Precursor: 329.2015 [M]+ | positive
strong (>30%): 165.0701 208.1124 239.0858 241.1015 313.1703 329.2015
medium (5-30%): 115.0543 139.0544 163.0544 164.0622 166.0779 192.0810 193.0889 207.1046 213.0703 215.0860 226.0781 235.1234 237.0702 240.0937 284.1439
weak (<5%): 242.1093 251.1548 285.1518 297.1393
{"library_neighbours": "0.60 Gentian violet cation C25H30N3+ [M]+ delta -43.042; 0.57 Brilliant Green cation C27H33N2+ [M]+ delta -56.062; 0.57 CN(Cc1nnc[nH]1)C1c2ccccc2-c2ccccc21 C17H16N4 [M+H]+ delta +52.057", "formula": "C23H25N2+", "smiles": "CN(C)c1ccc(C(=C2C=CC(=[N+](C)C)C=C2)c2ccccc2)cc1", "name": "Malachite green cation", "instrument": "Orbitrap ID-X, MSn scans merged into one pseudo-MS2", "collision_energy": "NCE 20/40/60/75 merged"}
